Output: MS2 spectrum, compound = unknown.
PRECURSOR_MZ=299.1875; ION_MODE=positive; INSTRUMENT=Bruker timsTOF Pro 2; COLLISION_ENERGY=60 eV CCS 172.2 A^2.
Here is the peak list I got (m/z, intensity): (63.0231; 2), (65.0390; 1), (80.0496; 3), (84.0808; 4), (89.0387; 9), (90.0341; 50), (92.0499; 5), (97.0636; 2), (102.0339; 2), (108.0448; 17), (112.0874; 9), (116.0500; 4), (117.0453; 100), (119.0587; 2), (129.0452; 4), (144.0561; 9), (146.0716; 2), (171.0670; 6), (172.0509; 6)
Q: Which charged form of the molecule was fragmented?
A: [M+H]+
Q: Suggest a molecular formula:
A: C17H22N4O
Q: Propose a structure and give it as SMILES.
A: CCC1CCCCCN1C(=O)c1nnc2ccccc2c1N
